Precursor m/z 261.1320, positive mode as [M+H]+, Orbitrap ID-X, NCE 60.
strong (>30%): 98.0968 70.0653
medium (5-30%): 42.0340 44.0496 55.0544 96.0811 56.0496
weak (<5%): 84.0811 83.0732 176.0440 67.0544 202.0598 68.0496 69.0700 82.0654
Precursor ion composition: C11H16F3N4+
Which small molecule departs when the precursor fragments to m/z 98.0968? C5H4F3N3
Give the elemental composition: C11H15F3N4
Hydrogen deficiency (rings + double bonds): 5
Give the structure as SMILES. CN1CCCC1CNc1nccc(C(F)(F)F)n1
